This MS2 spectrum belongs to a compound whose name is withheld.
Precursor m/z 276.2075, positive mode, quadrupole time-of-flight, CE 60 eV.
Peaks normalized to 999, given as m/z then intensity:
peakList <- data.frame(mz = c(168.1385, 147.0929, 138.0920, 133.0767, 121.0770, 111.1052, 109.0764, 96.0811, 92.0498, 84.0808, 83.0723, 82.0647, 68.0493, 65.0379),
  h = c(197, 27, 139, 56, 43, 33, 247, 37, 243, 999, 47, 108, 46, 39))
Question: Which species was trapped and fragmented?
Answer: [M+H]+
Question: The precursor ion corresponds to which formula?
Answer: C16H26N3O+
Question: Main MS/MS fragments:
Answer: 168.1385 C10H18NO+, 138.0920 C8H12NO+, 133.0767 C8H9N2+, 109.0764 C6H9N2+, 92.0498 C6H6N+, 84.0808 C5H10N+, 83.0723 C5H9N+, 82.0647 C5H8N+
Question: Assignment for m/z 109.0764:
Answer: C6H9N2+
Question: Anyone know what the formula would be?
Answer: C16H25N3O
Question: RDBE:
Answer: 6
Question: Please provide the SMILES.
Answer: CCC(C)C(=O)N1CCCC1CNc1cccc(C)n1
